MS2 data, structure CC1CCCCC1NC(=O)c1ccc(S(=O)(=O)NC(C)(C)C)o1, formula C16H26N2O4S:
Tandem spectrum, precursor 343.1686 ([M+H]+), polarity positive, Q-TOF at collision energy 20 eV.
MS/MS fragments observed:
s, > 30 % at m/z 343.169 [C16H27N2O4S+] / 191.013 / 247.075 [C9H15N2O4S+] / 287.106 [C12H19N2O4S+].
m, 5–30 % at m/z 173.986 [C5H4NO4S+] / 97.102 [C7H13+].
